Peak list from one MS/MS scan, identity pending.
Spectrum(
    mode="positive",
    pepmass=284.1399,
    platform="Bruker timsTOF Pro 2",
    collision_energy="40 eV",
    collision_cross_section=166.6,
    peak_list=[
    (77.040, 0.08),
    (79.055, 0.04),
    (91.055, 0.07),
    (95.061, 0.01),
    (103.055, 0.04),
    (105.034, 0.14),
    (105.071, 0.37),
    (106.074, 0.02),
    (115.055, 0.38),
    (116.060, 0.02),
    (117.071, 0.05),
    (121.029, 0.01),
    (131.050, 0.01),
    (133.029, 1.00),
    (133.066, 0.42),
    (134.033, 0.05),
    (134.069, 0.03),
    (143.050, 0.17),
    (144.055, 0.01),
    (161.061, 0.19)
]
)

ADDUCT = [M+H]+
NEUTRAL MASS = 283.1321
PRECURSOR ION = C16H18N3O2+
DIAGNOSTIC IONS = 105.034 = benzoyl; 77.040 = phenyl
FORMULA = C16H17N3O2
RDBE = 10
GROUPS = amide, benzene ring, imidazole
SMILES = C1(n2ccnc2)CN(C(=O)c2ccccc2OC2CC2)C1
